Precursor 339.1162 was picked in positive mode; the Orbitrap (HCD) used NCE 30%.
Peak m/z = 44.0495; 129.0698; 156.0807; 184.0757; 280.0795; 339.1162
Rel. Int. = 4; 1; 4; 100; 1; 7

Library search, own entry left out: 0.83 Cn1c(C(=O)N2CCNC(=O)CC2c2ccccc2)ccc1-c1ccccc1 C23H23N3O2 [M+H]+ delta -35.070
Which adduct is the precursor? [M+H]+
Candidate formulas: C19H18N2O2S (+0.1 ppm), C17H12F2N6 (-0.7 ppm), C11H20ClFN6OS (-0.8 ppm), C27H14 (-1.9 ppm), C16H16F6O (-4.8 ppm); 40 CHNOPSFCl formulas within 5 ppm
Proposed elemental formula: C19H18N2O2S
Annotated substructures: amide, benzene ring, pyridine, thiophene
What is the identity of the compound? N-METHYL-N-[(2-PHENOXYPYRIDIN-3-YL)METHYL]-2-(THIOPHEN-2-YL)ACETAMIDE
Structure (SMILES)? CN(Cc1cccnc1Oc1ccccc1)C(=O)Cc1cccs1
